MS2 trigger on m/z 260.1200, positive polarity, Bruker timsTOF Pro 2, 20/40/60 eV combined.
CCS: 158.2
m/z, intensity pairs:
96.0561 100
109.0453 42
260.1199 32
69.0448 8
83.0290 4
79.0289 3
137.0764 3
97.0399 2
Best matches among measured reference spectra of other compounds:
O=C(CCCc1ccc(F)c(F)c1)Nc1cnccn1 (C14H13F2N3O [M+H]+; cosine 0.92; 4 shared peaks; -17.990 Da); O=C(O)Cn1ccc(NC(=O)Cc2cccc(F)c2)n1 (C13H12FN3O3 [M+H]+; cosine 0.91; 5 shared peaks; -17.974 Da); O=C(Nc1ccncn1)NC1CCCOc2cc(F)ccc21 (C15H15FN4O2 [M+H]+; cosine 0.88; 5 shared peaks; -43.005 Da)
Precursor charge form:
[M+H]+
Formula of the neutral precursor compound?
C14H14FN3O
Which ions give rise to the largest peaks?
109.0453 C7H6F+, 96.0561 C4H6N3+, 79.0289 C4H3N2+
What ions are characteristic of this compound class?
109.0453 = fluorobenzyl
Structure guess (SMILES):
CC(Cc1cccc(F)c1)C(=O)Nc1cnccn1
